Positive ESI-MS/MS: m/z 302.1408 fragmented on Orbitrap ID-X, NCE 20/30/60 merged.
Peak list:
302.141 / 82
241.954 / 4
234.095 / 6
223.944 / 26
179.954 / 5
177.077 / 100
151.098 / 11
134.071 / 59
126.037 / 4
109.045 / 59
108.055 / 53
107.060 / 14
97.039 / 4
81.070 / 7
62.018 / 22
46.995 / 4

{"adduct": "[M+H]+", "precursor_ion": "C15H17FN5O+", "fragments": "177.077 C8H9N4O+; 151.098 C7H11N4+; 134.071 C7H8N3+; 109.045 C7H6F+; 108.055 C5H6N3+; 107.060 C6H7N2+; 97.039 C4H5N2O+", "diagnostic_ions": "109.045 = fluorobenzyl", "formula": "C15H16FN5O", "rdbe": "10", "groups": "urea; benzene ring; aryl fluoride", "smiles": "O=C(NCc1ccc(F)cc1)NC1CN(c2cnccn2)C1", "name": "1-[(4-fluorophenyl)methyl]-3-[1-(pyrazin-2-yl)azetidin-3-yl]urea"}
